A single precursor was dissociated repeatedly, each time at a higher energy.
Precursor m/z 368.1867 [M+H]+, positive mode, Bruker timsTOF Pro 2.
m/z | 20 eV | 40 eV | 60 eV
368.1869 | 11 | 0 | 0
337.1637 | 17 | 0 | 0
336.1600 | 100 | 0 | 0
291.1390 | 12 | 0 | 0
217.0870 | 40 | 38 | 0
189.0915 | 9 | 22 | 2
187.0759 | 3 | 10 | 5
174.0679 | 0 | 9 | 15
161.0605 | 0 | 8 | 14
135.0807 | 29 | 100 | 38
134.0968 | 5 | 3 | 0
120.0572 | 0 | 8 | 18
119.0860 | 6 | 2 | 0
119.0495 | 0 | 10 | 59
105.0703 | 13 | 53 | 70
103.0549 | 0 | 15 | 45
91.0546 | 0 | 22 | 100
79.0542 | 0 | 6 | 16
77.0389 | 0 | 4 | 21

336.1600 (C21H22NO3+) is most intense at low collision energy but is overtaken by 91.0546 (C7H7+) at high collision energy.
Question: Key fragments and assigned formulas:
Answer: 336.1600 C21H22NO3+; 291.1390 C20H19O2+; 217.0870 C13H13O3+; 189.0915 C12H13O2+; 174.0679 C11H10O2+; 161.0605 C10H9O2+; 135.0807 C9H11O+; 120.0572 C8H8O+
Question: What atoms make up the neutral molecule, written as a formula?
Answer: C22H25NO4
Question: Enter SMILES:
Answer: COCc1ccc(CNC(=O)C2CC23CCOc2ccc(OC)cc23)cc1
